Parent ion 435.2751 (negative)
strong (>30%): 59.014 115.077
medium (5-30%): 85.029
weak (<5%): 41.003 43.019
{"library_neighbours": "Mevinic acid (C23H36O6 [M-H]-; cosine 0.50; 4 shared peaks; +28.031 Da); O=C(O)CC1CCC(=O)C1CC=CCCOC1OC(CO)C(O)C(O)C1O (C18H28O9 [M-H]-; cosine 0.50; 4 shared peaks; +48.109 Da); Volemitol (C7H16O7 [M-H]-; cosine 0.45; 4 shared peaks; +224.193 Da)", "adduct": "[M-H]-", "candidate_formulas": "C23H42F2O3S (+0.2 ppm), C25H40O6 (-0.3 ppm), C19H41FN6S2 (+1.3 ppm), C22H32N10 (+2.8 ppm), C26H36N4O2 (-3.3 ppm); 25 CHNOPSFCl formulas within 5 ppm", "formula": "C25H40O6", "precursor_ion": "C25H39O6-", "fragments": "115.077 C6H11O2-, 85.029 C4H5O2-, 59.014 C2H3O2-, 41.003 C2HO-", "class": "Hydroxy acids and derivatives / Medium-chain hydroxy acids and derivatives", "smiles": "CCC(C)(C)C(=O)OC1CC(C)C=C2C=CC(C)C(CCC(O)CC(O)CC(=O)O)C21", "name": "Simvastatin acid", "instrument": "Orbitrap ID-X", "collision_energy": "NCE 60%"}
